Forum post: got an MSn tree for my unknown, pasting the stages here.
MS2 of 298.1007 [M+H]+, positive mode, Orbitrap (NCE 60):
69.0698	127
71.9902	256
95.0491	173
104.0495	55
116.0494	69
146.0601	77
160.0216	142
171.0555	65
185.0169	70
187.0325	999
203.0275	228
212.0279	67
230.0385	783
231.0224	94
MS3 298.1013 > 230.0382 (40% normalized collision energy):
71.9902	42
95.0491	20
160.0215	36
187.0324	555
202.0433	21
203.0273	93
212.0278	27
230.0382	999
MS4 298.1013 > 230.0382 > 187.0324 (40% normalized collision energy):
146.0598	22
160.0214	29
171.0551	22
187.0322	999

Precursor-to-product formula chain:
C16H16N3OS+ -(C5H8)-> C11H8N3OS+ -(CHNO)-> C10H7N2S+
1. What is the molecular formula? C16H15N3OS
2. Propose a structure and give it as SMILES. CC(C)=CCn1cnc2c(-c3ccccc3)nsc2c1=O
